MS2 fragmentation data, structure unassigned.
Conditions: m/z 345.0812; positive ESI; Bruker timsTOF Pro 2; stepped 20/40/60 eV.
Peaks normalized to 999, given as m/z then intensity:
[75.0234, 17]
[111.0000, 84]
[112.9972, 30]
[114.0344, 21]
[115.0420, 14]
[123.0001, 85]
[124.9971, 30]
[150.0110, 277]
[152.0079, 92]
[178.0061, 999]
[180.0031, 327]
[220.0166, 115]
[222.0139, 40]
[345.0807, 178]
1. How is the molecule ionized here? [M+H]+
2. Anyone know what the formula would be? C18H14ClFN2O2
3. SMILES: Cc1ccc(F)c(NC(=O)c2c(-c3ccccc3Cl)noc2C)c1
